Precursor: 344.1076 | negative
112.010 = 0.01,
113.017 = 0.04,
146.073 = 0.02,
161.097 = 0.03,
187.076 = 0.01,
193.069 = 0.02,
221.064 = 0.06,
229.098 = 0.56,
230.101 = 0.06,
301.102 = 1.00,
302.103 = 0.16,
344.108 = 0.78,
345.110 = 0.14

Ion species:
[M-H]-
Molecular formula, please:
C17H19N3O3S
Main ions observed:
301.102 C16H17N2O2S-; 113.017 C4H5N2S-
What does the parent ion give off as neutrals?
CHNO (isocyanic acid) to 301.102
Predicted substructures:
amide, furan, thiazole
What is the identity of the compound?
N-[4-(carbamoylmethyl)-1,3-thiazol-2-yl]-2-[5-(2-methylcyclopropyl)furan-2-yl]cyclopropane-1-carboxamide
Give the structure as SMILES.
CC1CC1c1ccc(C2CC2C(=O)Nc2nc(CC(N)=O)cs2)o1
Instrument:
Bruker timsTOF Pro 2
Which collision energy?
stepped 20/40/60 eV
Collision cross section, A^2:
208.2
